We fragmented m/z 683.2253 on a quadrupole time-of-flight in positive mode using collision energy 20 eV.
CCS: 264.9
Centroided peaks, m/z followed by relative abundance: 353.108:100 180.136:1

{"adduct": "[2M+Na]+", "neutral_mass": "330.1184", "formula": "C13H22N4O2S2", "precursor_ion": "C26H44N8NaO4S4+", "smiles": "N(C)(CC1(O)CCCCCC1)C(=O)Nc1nc(SC)ns1"}
